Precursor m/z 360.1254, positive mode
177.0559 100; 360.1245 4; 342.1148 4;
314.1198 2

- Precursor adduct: [M+H]+
- Which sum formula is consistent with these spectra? C19H18FNO5
- Give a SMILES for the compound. O=C(NCC(C(=O)O)c1ccc(F)cc1)c1ccc2c(c1)OCCCO2
- Which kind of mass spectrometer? Bruker timsTOF Pro 2
- Energy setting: 20 eV
- CCS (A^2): 184.6
